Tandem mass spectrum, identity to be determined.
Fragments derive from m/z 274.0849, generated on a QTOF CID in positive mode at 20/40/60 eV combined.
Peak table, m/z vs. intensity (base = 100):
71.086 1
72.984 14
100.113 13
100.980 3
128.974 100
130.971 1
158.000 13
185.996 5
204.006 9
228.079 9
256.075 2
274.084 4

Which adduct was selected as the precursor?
[M+H]+
State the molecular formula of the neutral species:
C12H16ClNO4
Which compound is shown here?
2-[1-(5-chlorofuran-2-yl)-N-(2,2-dimethylpropyl)formamido]acetic acid
Annotation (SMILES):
CC(C)(C)CN(CC(=O)O)C(=O)c1ccc(Cl)o1
